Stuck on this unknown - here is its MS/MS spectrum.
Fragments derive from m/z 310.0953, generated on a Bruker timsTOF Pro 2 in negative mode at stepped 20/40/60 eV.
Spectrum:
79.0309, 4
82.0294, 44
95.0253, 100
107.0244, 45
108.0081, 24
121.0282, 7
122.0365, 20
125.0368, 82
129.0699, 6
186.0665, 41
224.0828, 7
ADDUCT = [M-H]-
FORMULA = C15H13N5O3
SMILES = c1(Cn2nc(C(N)=O)ccc2=O)nc(-c2ccc(C)cc2)no1
NAME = 1-{[3-(4-methylphenyl)-1,2,4-oxadiazol-5-yl]methyl}-6-oxo-1,6-dihydropyridazine-3-carboxamide
